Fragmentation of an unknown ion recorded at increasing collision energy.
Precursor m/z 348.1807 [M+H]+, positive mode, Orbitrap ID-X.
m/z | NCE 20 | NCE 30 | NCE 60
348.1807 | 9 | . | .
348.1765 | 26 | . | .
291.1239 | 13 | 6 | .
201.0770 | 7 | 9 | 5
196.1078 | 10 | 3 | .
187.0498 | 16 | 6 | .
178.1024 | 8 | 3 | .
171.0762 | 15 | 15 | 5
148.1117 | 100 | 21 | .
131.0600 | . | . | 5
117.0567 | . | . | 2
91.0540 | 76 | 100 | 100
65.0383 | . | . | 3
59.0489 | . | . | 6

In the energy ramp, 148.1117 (C10H14N+) starts as the base peak and 91.0540 (C7H7+) ends as it.
FORMULA	C20H21N5O
SMILES	c1cccc(CN(C(=O)NCc2ccnc(-n3cccn3)c2)C2CC2)c1
